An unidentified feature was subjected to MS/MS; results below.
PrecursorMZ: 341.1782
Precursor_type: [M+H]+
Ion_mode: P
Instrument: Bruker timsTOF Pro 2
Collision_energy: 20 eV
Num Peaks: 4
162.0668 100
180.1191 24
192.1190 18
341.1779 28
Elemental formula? C19H21FN4O. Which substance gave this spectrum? 4-(3-fluorophenyl)-1-({5-methoxy-3H-imidazo[4,5-b]pyridin-2-yl}methyl)piperidine. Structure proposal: COc1ccc2nc(CN3CCC(c4cccc(F)c4)CC3)[nH]c2n1.
